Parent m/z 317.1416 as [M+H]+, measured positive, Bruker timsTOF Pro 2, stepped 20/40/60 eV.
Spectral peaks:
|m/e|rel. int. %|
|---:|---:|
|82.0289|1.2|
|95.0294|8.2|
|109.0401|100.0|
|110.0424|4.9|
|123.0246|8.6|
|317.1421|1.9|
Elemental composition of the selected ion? C16H18FN4O2+. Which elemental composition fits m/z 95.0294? C6H4F+. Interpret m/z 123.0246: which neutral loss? C9H14N4O. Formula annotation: C16H17FN4O2. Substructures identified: amide, benzene ring, piperazine, pyrazole, aryl fluoride. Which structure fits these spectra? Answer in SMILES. c1c(F)cccc1C(=O)N1CCN(C(=O)c2cnn(C)c2)CC1.
